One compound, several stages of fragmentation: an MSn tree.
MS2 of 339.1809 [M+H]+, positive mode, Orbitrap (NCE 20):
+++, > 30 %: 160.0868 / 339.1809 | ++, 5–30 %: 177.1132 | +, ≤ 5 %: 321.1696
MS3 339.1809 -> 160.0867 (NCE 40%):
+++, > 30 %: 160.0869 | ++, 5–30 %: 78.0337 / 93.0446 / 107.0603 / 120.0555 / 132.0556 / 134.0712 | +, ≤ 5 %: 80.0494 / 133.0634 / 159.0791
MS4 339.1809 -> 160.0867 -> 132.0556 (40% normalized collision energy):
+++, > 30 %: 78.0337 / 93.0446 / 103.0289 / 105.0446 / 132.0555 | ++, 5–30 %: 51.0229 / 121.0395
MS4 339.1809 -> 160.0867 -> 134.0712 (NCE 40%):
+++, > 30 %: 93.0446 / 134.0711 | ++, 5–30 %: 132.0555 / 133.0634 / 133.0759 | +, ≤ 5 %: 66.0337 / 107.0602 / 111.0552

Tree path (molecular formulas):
C19H23N4O2+ -(C10H13NO2)-> C9H10N3+ -(C2H4)-> C7H6N3+
C19H23N4O2+ -(C10H13NO2)-> C9H10N3+ -(C2H2)-> C7H8N3+
{"formula": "C19H22N4O2", "name": "2-(4-ETHOXYPHENYL)-N-(2-{3-METHYL-3H-IMIDAZO[4,5-B]PYRIDIN-2-YL}ETHYL)ACETAMIDE", "smiles": "CCOc1ccc(CC(=O)NCCc2nc3cccnc3n2C)cc1"}
